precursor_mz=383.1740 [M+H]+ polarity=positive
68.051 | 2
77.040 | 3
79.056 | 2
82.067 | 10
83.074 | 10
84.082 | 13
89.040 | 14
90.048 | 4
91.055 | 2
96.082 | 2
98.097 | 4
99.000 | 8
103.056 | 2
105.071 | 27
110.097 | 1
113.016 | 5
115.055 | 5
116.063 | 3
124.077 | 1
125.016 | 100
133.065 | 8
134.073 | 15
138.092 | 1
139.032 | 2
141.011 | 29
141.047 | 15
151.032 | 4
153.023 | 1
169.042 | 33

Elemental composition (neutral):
C19H27ClN2O4
Top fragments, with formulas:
169.042 C9H10ClO+, 141.047 C8H10Cl+, 141.011 C7H6ClO+, 125.016 C7H6Cl+, 105.071 C8H9+
Peaks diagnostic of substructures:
125.016 = chlorobenzyl; 84.082 = tetrahydropyridinium (piperidine type)
Compound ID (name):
2-({1-[2-(4-chloro-2-methylphenoxy)propanoyl]piperidin-4-yl}(ethyl)amino)acetic acid
Proposed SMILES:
CCN(CC(=O)O)C1CCN(C(=O)C(C)Oc2ccc(Cl)cc2C)CC1
MS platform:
Bruker timsTOF Pro 2
CE:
60 eV
Collision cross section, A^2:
185.5
